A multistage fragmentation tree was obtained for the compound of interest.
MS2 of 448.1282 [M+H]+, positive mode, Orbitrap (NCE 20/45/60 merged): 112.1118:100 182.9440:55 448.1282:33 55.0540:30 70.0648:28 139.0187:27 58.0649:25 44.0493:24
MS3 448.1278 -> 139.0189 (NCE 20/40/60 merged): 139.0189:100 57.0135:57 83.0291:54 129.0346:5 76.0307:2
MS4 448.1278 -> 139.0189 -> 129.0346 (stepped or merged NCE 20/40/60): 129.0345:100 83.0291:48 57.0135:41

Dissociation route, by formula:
C23H28BrFNO2+ -(C16H24BrN)-> C7H4FO2+
{"formula": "C23H27BrFNO2", "class": "Benzophenones", "name": "Ro 48-8071", "smiles": "C=CCN(C)CCCCCCOc1ccc(C(=O)c2ccc(Br)cc2)c(F)c1"}
